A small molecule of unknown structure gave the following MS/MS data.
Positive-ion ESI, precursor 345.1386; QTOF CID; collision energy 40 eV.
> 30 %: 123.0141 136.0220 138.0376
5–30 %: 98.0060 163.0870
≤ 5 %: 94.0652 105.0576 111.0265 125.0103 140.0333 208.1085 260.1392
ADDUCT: [M+H]+
FORMULA: C17H20N4O2S
NAME: N-[cyclopropyl(1,3-thiazol-2-yl)methyl]-4-(morpholin-4-yl)pyridine-2-carboxamide
SMILES: O=C(NC(c1nccs1)C1CC1)c1cc(N2CCOCC2)ccn1
